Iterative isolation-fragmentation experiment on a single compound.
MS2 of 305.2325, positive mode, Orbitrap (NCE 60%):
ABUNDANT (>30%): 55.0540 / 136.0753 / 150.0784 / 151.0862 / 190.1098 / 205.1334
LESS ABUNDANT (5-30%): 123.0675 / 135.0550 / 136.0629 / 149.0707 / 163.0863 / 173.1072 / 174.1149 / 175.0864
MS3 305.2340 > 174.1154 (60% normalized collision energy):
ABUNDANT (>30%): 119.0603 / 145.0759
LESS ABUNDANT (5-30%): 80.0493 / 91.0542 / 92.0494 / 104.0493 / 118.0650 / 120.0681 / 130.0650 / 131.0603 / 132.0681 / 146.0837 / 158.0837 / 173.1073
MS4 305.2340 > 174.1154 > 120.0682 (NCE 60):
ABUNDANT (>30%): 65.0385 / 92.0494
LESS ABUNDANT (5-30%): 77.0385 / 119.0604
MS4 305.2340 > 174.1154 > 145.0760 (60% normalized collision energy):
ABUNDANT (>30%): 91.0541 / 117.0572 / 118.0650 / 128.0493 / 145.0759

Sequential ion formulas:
C17H29N4O+ -(C6H15N2O)-> C11H14N2+ -(C4H6)-> C7H8N2+
C17H29N4O+ -(C6H15N2O)-> C11H14N2+ -(C2H5)-> C9H9N2+
ADDUCT	[M+H]+
FORMULA	C17H28N4O
CLASS	Organoheterocyclic compounds > Piperidines > Phenylpiperidines
SMILES	COc1cc(N2CCC(N3CCN(C)CC3)CC2)ccc1N
